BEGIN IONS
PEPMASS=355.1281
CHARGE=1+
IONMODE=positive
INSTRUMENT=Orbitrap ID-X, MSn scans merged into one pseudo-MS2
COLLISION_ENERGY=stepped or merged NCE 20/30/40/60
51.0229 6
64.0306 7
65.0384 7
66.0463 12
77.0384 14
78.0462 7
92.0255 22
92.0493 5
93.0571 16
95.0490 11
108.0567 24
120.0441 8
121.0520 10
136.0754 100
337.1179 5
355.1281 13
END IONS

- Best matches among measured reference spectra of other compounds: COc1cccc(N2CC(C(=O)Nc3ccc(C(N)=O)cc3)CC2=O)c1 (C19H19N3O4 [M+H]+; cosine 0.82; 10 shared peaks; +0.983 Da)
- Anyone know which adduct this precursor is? [M+H]+
- Best-fit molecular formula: C19H18N2O5
- For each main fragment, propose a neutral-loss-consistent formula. 136.0754 C8H10NO+, 108.0567 C7H8O+, 93.0571 C6H7N+, 92.0255 C6H4O+, 77.0384 C6H5+
- Tentative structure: COc1cccc(N2CC(C(=O)Nc3cccc(C(=O)O)c3)CC2=O)c1
